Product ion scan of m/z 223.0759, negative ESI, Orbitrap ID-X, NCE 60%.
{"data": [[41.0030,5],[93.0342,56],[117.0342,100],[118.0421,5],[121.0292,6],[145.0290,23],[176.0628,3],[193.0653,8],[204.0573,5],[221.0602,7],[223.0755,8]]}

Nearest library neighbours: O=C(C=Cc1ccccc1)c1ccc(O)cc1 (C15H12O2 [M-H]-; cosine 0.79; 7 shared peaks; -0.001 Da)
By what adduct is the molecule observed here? [M-H]-
Formulas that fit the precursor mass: C5H10F2N6O2 (-0.7 ppm), C10H13ClN4 (+1.3 ppm), C15H12O2 (-2.5 ppm), C7H14ClFN4O (-3.8 ppm); 8 CHNOPSFCl formulas within 5 ppm
Provide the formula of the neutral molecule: C15H12O2
Main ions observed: 145.0290 C9H5O2-; 118.0421 C8H6O-; 117.0342 C8H5O-; 93.0342 C6H5O-
SMILES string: O=C(C=Cc1ccc(O)cc1)c1ccccc1
Name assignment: 4-Hydroxychalcone
